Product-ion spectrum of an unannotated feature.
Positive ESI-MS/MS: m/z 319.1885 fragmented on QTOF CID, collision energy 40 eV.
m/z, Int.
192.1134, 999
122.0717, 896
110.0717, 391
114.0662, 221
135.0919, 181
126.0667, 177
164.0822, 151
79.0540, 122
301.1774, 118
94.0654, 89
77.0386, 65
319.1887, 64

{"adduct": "[M+H]+", "formula": "C15H22N6O2", "smiles": "Cc1cc(NCC2CC(c3nn(C)c(=O)n3C)CC2O)ncn1"}
